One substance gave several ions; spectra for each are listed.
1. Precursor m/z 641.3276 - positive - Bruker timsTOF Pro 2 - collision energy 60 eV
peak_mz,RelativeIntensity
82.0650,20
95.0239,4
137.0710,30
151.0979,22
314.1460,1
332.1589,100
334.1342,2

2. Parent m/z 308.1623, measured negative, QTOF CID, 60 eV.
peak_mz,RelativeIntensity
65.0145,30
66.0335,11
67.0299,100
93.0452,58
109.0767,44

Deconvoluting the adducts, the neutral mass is 309.1692 from 641.3276 as [2M+Na]+, 309.1696 from 308.1623 as [M-H]-.
Question: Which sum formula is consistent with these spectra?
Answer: C15H23N3O4
Question: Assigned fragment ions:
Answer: from the [M-H]- precursor, 109.0767 C6H9N2-; 93.0452 C5H5N2-; 67.0299 C3H3N2-; 66.0335 C4H4N-; 65.0145 C3HN2-
Question: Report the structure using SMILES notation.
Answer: CC(C)n1ccc(C(=O)NCC2(CC(=O)O)CCOCC2)n1
